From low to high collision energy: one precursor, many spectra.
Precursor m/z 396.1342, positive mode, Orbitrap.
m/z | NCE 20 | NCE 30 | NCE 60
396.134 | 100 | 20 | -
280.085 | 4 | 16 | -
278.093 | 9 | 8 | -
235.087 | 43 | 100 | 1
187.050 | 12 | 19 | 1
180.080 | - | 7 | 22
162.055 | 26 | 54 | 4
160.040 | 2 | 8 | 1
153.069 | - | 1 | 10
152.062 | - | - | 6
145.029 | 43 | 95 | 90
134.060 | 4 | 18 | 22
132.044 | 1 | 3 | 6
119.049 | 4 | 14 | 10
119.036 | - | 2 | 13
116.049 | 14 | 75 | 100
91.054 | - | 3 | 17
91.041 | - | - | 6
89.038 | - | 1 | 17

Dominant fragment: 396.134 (C24H18N3O3+) at low energy, 116.049 (C8H6N+) at high energy.
Q: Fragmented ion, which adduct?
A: [M+H]+
Q: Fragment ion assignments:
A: 235.087 C15H11N2O+; 187.050 C10H7N2O2+; 180.080 C13H10N+; 162.055 C9H8NO2+; 145.029 C9H5O2+; 134.060 C8H8NO+; 119.049 C8H7O+; 119.036 C7H5NO+
Q: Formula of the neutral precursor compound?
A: C24H17N3O3
Q: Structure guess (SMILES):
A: N#Cc1ccccc1COc1ccc(C=NNC(=O)c2cc3ccccc3o2)cc1
